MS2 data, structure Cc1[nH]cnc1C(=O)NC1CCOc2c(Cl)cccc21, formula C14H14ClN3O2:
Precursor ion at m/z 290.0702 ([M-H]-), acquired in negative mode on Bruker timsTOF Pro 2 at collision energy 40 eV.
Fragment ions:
- major [over 30%]: 124.0516 [C5H6N3O-] / 126.9951 [C6H4ClO-] / 154.0065 [C7H5ClNO-]
- moderate [5 to 30%]: 81.0462 [C4H5N2-] / 91.0195 [C6H3O-] / 151.9907 [C7H3ClNO-] / 182.0380 [C9H9ClNO-]
- minor [up to 5%]: 106.0413 [C5H4N3-]
